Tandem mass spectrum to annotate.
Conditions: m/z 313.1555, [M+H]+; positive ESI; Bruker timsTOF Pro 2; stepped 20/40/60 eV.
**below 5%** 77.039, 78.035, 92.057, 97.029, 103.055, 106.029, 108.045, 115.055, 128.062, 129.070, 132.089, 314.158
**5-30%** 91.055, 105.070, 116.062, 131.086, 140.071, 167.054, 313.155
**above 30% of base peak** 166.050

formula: C18H20N2O3
smiles: COC(=O)c1ccc(C(=O)NC2CCC2c2ccccc2)n1C
